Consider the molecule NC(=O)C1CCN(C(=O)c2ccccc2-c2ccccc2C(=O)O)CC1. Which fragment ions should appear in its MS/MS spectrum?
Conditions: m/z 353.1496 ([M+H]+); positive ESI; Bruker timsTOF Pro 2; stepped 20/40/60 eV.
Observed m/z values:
{84.0812 12 C5H10N+ | 110.0603 11 C6H8NO+ | 112.0759 44 C6H10NO+ | 127.0867 12 C6H11N2O+ | 151.0546 7 C12H7+ | 152.0622 22 C12H8+ | 153.0700 31 C12H9+ | 155.0817 17 C7H11N2O2+ | 181.0649 76 C13H9O+ | 225.0552 5 C14H9O3+ | 335.1393 100 C20H19N2O3+ | 353.1496 10 C20H21N2O4+}
